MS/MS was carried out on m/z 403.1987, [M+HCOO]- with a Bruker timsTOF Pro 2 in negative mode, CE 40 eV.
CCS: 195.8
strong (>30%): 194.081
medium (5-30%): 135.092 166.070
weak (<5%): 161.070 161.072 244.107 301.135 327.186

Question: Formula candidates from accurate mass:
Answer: C19H26N4O3 (0.0 ppm), C15H31FO8 (+0.6 ppm), C17H31N2O4P (-4.6 ppm), C15H32ClFN2O4 (-8.3 ppm); 44 CHNOPSFCl formulas within 10 ppm
Question: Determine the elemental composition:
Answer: C19H26N4O3
Question: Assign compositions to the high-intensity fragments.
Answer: 327.186 C18H23N4O2-, 244.107 C13H14N3O2-, 194.081 C10H12NO3-, 161.072 C9H9N2O-, 135.092 C8H11N2-
Question: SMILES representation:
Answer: Cc1c(C2C(C(=O)NCC3=CCCOC3)CC(=O)N2C2CC2)cnn1C
